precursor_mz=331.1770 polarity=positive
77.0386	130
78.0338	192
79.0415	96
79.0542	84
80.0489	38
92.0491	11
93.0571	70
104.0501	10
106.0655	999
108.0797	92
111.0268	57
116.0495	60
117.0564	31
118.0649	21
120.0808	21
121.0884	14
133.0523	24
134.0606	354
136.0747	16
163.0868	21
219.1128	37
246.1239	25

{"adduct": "[M+H]+", "formula": "C17H22N4O3", "precursor_ion": "C17H23N4O3+", "fragments": "134.0606 C8H8NO+; 106.0655 C7H8N+; 79.0415 C5H5N+; 78.0338 C5H4N+; 77.0386 C6H5+", "smiles": "CCc1cnccc1C(=O)N1CCOC(c2noc(C(C)C)n2)C1", "instrument": "Bruker timsTOF Pro 2", "collision_energy": "60 eV", "ccs": "183.8"}
